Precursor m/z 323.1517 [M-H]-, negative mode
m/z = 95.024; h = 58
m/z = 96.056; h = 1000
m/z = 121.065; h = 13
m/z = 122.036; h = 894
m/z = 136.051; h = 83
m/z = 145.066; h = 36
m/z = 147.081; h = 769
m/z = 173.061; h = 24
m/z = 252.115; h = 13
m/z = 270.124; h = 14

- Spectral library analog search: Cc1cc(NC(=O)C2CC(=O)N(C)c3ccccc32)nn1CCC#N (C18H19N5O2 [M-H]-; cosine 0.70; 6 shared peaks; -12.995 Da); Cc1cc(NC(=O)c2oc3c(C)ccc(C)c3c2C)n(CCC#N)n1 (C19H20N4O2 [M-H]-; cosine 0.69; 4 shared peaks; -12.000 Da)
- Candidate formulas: C18H20N4O2 (+1.1 ppm), C14H25FO7 (+1.7 ppm), C16H25N2O3P (-4.0 ppm), C11H25N4O5P (+8.4 ppm), C15H24N4O2S (-9.3 ppm); 34 CHNOPSFCl formulas within 10 ppm
- What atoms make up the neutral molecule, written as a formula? C18H20N4O2
- Major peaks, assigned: 147.081 C10H11O-; 145.066 C10H9O-; 136.051 C6H6N3O-; 122.036 C5H4N3O-; 96.056 C4H6N3-
- Output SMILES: Cc1cc(NC(=O)C2Cc3cc(C)c(C)cc3O2)n(CCC#N)n1
- What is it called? N-[1-(2-cyanoethyl)-3-methyl-1H-pyrazol-5-yl]-5,6-dimethyl-2,3-dihydro-1-benzofuran-2-carboxamide
- MS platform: Bruker timsTOF Pro 2
- Collision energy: 40 eV
- Collision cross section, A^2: 193.4
